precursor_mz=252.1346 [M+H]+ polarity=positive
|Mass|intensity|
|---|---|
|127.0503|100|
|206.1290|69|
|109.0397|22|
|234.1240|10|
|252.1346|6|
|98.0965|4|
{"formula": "C12H17N3O3", "precursor_ion": "C12H18N3O3+", "fragments": "234.1240 C12H16N3O2+; 206.1290 C11H16N3O+; 109.0397 C5H5N2O+; 98.0965 C6H12N+", "smiles": "Cn1cnc(C(=O)N2CCCC(C)(C(=O)O)C2)c1", "instrument": "Orbitrap ID-X", "collision_energy": "30% (normalized)"}
